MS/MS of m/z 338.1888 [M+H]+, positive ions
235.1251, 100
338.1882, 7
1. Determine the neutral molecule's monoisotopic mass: 337.1802
2. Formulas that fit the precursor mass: C12H28ClN7S (-0.1 ppm), C15H29FNO4P (-0.9 ppm), C17H24FN3O3 (+4.0 ppm), C17H24F5N (-4.1 ppm), C10H27N9S2 (-4.6 ppm); 31 CHNOPSFCl formulas within 10 ppm
3. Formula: C17H24FN3O3
4. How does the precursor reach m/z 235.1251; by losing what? C4H9NO2
5. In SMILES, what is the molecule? C1CN(c2ccc(C(=O)N(C)CCC(=O)O)cc2F)CCN1CC
6. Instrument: Bruker timsTOF Pro 2
7. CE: 20 eV
8. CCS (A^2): 191.7
